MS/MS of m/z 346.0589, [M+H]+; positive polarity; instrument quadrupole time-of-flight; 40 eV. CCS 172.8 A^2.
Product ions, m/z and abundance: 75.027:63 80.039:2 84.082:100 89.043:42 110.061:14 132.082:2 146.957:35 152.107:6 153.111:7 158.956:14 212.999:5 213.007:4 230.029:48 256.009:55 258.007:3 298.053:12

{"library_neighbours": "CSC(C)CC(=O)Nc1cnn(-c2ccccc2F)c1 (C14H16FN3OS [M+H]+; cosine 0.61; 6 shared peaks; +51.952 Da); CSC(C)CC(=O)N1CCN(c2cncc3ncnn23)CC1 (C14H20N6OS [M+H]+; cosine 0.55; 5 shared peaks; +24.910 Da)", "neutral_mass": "345.0510", "formula": "C13H20BrN3OS", "smiles": "CSC(C)CC(=O)N1CCC(n2cc(Br)cn2)CC1"}
